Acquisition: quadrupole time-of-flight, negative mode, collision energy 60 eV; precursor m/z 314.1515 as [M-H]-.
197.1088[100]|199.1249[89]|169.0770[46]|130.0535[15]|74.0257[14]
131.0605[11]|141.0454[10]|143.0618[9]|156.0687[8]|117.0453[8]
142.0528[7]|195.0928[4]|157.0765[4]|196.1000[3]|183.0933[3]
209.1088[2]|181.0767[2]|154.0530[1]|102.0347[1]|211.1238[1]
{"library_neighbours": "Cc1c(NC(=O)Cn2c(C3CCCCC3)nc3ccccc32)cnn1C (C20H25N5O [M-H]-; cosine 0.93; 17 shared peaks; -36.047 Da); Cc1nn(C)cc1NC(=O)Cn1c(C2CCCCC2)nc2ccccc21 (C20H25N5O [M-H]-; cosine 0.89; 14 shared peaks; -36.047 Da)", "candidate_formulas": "C10H27ClN5O2P (-1.0 ppm), C17H21N3O3 (+1.5 ppm), C14H22FN3O4 (-2.1 ppm), C14H28ClF2NS (-3.6 ppm), C11H23F2N3O5 (-5.7 ppm); 34 CHNOPSFCl formulas within 10 ppm", "formula": "C17H21N3O3", "smiles": "O=C(O)CNC(=O)Cn1c(C2CCCCC2)nc2ccccc21"}
